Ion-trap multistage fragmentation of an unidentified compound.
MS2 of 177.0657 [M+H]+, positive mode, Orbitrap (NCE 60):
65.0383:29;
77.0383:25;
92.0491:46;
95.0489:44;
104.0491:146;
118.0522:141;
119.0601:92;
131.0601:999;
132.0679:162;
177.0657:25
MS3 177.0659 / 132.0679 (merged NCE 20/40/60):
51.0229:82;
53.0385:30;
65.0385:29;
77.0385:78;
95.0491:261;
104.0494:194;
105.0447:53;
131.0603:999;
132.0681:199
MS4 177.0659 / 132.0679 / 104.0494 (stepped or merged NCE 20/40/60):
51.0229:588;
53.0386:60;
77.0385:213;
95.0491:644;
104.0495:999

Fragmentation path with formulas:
C9H9N2O2+, minus CHO2 gives C8H8N2+, minus CH2N gives C7H6N+
{"formula": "C9H8N2O2", "smiles": "O=C(O)Cn1cnc2ccccc21"}
